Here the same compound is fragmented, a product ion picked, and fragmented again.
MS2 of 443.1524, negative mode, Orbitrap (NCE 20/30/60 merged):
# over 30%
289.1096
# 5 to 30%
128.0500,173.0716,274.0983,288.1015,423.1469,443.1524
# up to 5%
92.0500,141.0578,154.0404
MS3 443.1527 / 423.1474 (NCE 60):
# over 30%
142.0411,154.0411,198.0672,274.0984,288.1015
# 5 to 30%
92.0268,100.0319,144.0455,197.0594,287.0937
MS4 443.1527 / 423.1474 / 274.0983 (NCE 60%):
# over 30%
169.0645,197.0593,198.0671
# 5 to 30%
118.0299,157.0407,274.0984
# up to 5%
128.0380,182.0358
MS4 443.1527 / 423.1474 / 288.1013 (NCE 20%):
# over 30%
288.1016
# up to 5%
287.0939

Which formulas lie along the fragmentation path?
C25H20FN4O3-, minus FH gives C25H19N4O3-, minus C8H7NO2 gives C17H12N3O-
Give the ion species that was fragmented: [M-H]-
What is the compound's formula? C25H21FN4O3
Putative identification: N'-[(2-fluorophenyl)(5-hydroxy-3-methyl-1-phenyl-1H-pyrazol-4-yl)methylene]-3-methoxybenzohydrazide
Structure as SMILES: COc1cccc(C(=O)NN=C(c2ccccc2F)c2c(C)[nH]n(-c3ccccc3)c2=O)c1
